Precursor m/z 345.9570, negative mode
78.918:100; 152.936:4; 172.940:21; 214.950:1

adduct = [M-H]-
formula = C12H11BrFNO3S
precursor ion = C12H10BrFNO3S-
fragments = 172.940 C6H3BrF-; 78.918 Br-
diagnostic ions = 78.918 = bromide
smiles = S1CCC(NC(=O)c2ccc(Br)c(F)c2)(C(=O)O)C1
instrument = Bruker timsTOF Pro 2
collision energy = 60 eV
ccs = 167.5
